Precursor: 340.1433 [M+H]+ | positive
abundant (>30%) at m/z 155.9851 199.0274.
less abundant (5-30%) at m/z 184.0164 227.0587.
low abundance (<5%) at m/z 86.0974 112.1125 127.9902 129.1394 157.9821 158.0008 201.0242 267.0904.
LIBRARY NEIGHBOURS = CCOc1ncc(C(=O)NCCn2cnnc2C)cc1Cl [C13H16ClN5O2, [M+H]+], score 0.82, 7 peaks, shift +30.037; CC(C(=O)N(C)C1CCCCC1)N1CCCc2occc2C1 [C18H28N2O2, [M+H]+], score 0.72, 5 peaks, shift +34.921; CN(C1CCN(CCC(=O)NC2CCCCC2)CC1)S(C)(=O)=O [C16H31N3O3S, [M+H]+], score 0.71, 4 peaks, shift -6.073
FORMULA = C16H22ClN3O3
FRAGMENTS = 227.0587 C10H12ClN2O2+; 199.0274 C8H8ClN2O2+; 184.0164 C8H7ClNO2+; 155.9851 C6H3ClNO2+; 127.9902 C5H3ClNO+
SMILES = CCOc1ncc(C(=O)N2CCNC(=O)C2CC(C)C)cc1Cl
INSTRUMENT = Bruker timsTOF Pro 2
COLLISION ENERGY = 40 eV
CCS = 183.2
